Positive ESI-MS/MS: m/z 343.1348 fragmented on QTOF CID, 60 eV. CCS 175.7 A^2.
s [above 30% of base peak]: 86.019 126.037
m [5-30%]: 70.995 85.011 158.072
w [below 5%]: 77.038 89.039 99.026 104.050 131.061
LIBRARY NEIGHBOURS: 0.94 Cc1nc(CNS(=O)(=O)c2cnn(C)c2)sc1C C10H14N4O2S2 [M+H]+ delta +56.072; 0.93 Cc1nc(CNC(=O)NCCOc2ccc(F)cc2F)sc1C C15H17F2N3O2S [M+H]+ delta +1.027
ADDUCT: [M+H]+
CANDIDATE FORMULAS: C12H20F6O4 (+2.8 ppm), C18H24F2S2 (-3.6 ppm), C16H18N6OS (+3.6 ppm), C15H20ClFN4O2 (+4.8 ppm); 72 CHNOPSFCl formulas within 10 ppm
FORMULA: C16H18N6OS
FRAGMENTS: 158.072 C9H8N3+; 126.037 C6H8NS+
GROUPS: urea; benzene ring; thiazole
SMILES: Cc1nc(CNC(=O)NCc2cccc(-n3cncn3)c2)sc1C
NAME: 3-[(4,5-dimethyl-1,3-thiazol-2-yl)methyl]-1-{[3-(1H-1,2,4-triazol-1-yl)phenyl]methyl}urea
